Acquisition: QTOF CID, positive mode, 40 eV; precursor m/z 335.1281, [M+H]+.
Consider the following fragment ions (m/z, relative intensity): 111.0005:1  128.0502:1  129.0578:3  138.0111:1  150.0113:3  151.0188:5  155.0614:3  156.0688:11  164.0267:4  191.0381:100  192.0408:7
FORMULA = C16H19ClN4O2
SMILES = CNC(=O)C1CN(Cc2ccn(-c3ccc(Cl)cc3)n2)CCO1
NAME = 4-{[1-(4-chlorophenyl)-1H-pyrazol-3-yl]methyl}-N-methylmorpholine-2-carboxamide
